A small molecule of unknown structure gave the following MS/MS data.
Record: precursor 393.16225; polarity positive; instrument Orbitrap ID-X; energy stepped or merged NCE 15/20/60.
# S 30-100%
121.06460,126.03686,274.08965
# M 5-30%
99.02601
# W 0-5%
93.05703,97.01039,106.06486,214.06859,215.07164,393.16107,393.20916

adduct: [M+H]+
formula: C23H24N2O2S
smiles: COc1ccc(CC(=O)NCC(c2cccs2)N2CCc3ccccc32)cc1
